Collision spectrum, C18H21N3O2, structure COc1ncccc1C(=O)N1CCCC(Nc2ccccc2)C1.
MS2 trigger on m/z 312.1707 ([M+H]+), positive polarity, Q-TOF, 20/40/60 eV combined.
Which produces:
```text
78.0340   18 <C5H4N+>
80.0497   6 <C5H6N+>
106.0291   4 <C6H4NO+>
108.0448   4 <C6H6NO+>
136.0400   100 <C7H6NO2+>
219.1135   29 <C12H15N2O2+>
312.1709   9 <C18H22N3O2+>
```
Ion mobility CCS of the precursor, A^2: 171.7
